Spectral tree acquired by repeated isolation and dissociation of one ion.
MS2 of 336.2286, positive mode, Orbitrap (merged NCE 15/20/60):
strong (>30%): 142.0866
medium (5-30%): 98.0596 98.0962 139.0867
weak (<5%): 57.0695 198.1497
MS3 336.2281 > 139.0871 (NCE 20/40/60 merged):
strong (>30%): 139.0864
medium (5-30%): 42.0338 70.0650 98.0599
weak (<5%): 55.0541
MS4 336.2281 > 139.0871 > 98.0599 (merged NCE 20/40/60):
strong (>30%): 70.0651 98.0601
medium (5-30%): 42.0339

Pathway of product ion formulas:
C18H30N3O3+ -(C11H19NO2)-> C7H11N2O+ -(C2H3N)-> C5H8NO+
Give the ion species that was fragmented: [M+H]+. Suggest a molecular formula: C18H29N3O3. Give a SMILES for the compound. Cc1nc(C)c(C)c(OCC2CCN(C(=O)OC(C)(C)C)CC2)n1.
